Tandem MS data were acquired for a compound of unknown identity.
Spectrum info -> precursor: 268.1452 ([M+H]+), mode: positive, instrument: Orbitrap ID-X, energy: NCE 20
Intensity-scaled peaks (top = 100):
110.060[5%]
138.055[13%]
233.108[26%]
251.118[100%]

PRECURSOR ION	C16H18N3O+
FORMULA	C16H17N3O
GROUPS	amide, primary amine, benzene ring, pyridine
SMILES	Cc1cccc(C(=O)NC2Cc3ccccc3C2N)n1
NAME	N-[(1R,2R)-1-amino-2,3-dihydro-1H-inden-2-yl]-6-methylpyridine-2-carboxamide
